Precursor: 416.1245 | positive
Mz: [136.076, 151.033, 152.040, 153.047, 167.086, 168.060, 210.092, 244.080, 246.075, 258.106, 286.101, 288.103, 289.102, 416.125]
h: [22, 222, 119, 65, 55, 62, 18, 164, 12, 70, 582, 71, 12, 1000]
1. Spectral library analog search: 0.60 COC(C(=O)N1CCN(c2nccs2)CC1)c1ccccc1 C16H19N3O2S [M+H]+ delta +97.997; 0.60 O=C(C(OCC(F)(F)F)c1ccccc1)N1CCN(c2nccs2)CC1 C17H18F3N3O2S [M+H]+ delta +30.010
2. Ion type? [M+H]+
3. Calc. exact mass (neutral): 415.1166
4. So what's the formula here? C21H19F2N3O2S
5. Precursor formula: C21H20F2N3O2S+
6. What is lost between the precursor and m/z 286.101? C6H4F2O
7. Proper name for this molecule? N-[(6S)-2-amino-4,5,6,7-tetrahydro-1,3-benzothiazol-6-yl]-2-(3,4-difluorophenoxy)-2-phenylacetamide
8. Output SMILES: c1cc(F)c(F)cc1OC(C(=O)NC1CCc2nc(N)sc2C1)c1ccccc1
9. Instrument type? Bruker timsTOF Pro 2
10. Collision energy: 20 eV
11. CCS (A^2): 191.6
